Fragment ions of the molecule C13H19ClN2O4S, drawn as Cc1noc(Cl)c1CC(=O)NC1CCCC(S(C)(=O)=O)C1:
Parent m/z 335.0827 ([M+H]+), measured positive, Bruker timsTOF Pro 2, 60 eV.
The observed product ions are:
62.990 (Intensität 3) <CH3OS+>
66.033 (Intensität 4) <C4H4N+>
68.049 (Intensität 4) <C4H6N+>
75.995 (Intensität 57) <C2H3ClN+>
77.038 (Intensität 11) <C6H5+>
79.054 (Intensität 51) <C6H7+>
81.000 (Intensität 19) <CH5O2S+>
81.070 (Intensität 100) <C6H9+>
82.028 (Intensität 5) <C4H4NO+>
83.012 (Intensität 3)
98.096 (Intensität 19) <C6H12N+>
102.010 (Intensität 6) <C4H5ClN+>
111.056 (Intensität 14) <C5H7N2O+>
112.040 (Intensität 7)
130.005 (Intensität 15) <C5H5ClNO+>
Collision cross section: 170.9
